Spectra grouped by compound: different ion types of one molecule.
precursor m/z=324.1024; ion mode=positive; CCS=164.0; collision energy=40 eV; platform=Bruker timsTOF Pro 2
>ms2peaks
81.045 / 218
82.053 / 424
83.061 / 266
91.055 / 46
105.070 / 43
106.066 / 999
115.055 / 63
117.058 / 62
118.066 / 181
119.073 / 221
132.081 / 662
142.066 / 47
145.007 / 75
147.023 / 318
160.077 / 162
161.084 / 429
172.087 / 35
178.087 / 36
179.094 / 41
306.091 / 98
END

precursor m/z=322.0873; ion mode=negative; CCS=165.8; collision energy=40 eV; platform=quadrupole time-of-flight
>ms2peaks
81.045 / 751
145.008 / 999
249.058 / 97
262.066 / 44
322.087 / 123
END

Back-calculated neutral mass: 323.0951 from 324.1024 as [M+H]+, 323.0946 from 322.0873 as [M-H]-.
1. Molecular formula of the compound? C14H17N3O4S
2. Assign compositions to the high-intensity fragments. from the [M-H]- precursor, 262.066 C12H12N3O2S-; 145.008 C4H5N2O2S-; 81.045 C4H5N2-
3. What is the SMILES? c1cc(CCCC(=O)O)ccc1NS(=O)(=O)c1cn(C)cn1
4. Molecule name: 4-[4-(1-methyl-1H-imidazole-4-sulfonamido)phenyl]butanoic acid
